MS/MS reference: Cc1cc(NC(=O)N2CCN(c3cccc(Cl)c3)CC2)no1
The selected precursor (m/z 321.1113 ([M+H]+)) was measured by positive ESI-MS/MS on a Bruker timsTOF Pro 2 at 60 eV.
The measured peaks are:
s (> 30 %): m/z 69.9925 118.0658 [C8H8N+] 119.0734 [C8H9N+] 125.0358 154.0421 [C8H9ClN+]
m (5–30 %): m/z 69.0090 [C2HN2O+] 69.0447 [C3H5N2+] 83.0242 [C3H3N2O+] 91.0542 110.9994 [C6H4Cl+] 132.0802 [C9H10N+] 138.0105 [C7H5ClN+] 140.0267 [C7H7ClN+] 144.0818 [C10H10N+]
